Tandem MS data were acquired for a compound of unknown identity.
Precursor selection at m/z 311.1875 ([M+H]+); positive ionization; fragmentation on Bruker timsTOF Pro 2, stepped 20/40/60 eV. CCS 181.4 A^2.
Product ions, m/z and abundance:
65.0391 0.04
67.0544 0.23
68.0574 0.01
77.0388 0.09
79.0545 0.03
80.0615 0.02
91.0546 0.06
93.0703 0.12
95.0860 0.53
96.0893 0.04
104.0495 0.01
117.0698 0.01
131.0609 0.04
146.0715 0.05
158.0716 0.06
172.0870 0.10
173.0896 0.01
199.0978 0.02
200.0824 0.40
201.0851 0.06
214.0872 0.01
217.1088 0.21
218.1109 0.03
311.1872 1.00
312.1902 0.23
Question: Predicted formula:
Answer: C18H22N4O
Question: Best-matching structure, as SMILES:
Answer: O=C(CCc1nncn1-c1ccccc1)NC(C1CC1)C1CC1
